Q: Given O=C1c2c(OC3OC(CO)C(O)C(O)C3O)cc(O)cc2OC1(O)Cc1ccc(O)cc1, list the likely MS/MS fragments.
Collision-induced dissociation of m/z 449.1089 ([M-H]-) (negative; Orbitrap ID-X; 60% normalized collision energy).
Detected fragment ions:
57.034 (11, C3H5O-), 59.013 (6, C2H3O2-), 83.013 (7, C4H3O2-), 107.013 (5, C6H3O2-), 125.024 (100, C6H5O3-), 149.024 (8, C8H5O3-), 151.003 (27, C7H3O4-), 152.011 (8, C7H4O4-), 153.019 (8, C7H5O4-), 173.060 (6), 177.055 (4, C10H9O3-), 178.998 (4, C8H3O5-), 215.070 (6, C13H11O3-), 225.055 (5, C14H9O3-), 259.060 (15, C14H11O5-), 269.044 (19, C15H9O5-)
